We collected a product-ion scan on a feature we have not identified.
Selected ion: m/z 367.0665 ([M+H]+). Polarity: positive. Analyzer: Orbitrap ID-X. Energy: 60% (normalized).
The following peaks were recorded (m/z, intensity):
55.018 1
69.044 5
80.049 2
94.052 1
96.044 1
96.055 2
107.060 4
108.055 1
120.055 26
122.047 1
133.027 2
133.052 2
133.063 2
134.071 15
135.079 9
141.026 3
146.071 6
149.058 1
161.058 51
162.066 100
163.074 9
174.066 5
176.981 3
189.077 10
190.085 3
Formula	C15H12F2N4O3S
Smiles	O=c1c2c(nc3cc[nH]n13)CCN(S(=O)(=O)c1cc(F)cc(F)c1)C2
Name	7-[(3,5-difluorophenyl)sulfonyl]-5,6,7,8-tetrahydropyrazolo[1,5-a]pyrido[4,3-d]pyrimidin-9(1H)-one
